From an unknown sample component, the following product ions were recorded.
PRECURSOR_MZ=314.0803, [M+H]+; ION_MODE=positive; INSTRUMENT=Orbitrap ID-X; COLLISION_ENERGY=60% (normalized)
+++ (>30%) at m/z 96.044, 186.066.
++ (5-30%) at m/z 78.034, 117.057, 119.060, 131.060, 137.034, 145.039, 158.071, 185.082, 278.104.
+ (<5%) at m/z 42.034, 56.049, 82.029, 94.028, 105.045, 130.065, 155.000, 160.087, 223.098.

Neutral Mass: 313.0730
Precursor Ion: C15H13ClN5O+
Formula: C15H12ClN5O
Rdbe: 12
Smiles: Cc1c(C(=O)Nc2cccnc2Cl)cnn1-c1ccccn1
